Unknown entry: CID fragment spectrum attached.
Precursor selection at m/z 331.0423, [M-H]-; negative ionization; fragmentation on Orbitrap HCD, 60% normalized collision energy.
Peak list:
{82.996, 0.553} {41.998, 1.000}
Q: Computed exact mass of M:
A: 332.0499
Q: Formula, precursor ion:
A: C15H12ClN4OS-
Q: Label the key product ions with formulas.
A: 82.996 C4H3S-, 41.998 CNO-
Q: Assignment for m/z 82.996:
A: C4H3S-
Q: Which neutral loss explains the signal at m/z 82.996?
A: C11H9ClN4O
Q: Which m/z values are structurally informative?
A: 41.998 = cyanate
Q: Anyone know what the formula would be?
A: C15H13ClN4OS
Q: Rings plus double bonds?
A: 11
Q: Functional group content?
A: amide; benzene ring; thiophene; aryl chloride
Q: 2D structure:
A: O=C(NCc1cn(Cc2ccccc2Cl)nn1)c1cccs1
